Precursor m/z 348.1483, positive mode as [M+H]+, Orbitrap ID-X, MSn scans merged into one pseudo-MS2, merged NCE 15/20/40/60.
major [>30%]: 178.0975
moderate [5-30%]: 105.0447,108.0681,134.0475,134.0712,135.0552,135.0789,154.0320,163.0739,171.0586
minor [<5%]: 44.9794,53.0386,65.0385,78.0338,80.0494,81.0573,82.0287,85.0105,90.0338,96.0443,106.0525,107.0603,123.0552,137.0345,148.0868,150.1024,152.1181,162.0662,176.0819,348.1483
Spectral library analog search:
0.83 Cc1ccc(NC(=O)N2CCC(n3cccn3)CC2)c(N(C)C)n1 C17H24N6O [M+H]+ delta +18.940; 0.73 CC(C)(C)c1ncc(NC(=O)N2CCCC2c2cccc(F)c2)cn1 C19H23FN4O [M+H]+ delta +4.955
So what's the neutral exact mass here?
347.1416
What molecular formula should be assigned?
C16H21N5O2S
Report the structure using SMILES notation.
Cc1ccc(NC(=O)NCc2nc3c(s2)COCC3)c(N(C)C)n1
